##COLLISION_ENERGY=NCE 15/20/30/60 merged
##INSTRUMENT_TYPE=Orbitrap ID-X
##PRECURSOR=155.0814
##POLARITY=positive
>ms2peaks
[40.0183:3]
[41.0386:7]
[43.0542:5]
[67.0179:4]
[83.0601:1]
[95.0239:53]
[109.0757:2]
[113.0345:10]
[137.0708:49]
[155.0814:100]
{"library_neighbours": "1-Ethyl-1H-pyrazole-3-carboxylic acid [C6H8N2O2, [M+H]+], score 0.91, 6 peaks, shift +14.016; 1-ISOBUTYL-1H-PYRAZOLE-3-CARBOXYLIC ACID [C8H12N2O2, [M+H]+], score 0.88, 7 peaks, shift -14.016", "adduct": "[M+H]+", "neutral_mass": "154.0742", "candidate_formulas": "C7H10N2O2 (-0.7 ppm)", "formula": "C7H10N2O2", "neutral_losses": "H2O (water) to 137.0708; C3H6 (propene) to 113.0345", "groups": "carboxylic acid, pyrazole", "smiles": "CC(C)n1ccc(C(=O)O)n1", "name": "1-Isopropyl-1H-pyrazole-3-carboxylic acid"}
